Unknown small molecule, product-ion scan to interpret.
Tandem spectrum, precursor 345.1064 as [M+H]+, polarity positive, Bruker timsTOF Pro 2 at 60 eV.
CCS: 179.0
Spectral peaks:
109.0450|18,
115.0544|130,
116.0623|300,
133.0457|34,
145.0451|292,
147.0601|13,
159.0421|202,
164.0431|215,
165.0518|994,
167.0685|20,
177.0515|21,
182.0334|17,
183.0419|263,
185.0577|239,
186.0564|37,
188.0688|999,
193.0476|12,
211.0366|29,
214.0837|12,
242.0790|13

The [M+H]+ assignment implies a neutral mass of 345.1064 - 1.0073 = 344.0991 Da.
Mass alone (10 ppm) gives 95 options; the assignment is C15H15F3N2O4, error +2.1 ppm, RDBE 8.
Diagnostic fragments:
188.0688 C9H9F3N+, loss of C6H7NO4
185.0577 C10H8F3+, loss of C5H8N2O4
183.0419 C10H6F3+, loss of C5H10N2O4
164.0431 C10H6F2+, loss of C5H10FN2O4
159.0421 C8H6F3+, loss of C7H10N2O4
Rough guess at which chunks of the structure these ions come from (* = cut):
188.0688 *C(c1ccc(C(F)(F)F)cc1)N(*)C
159.0421 *C(*)c1ccc(C(F)(F)F)cc1
All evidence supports C15H15F3N2O4 with the connectivity CN1C(=O)CC(C(=O)NCC(=O)O)C1c1ccc(C(F)(F)F)cc1.
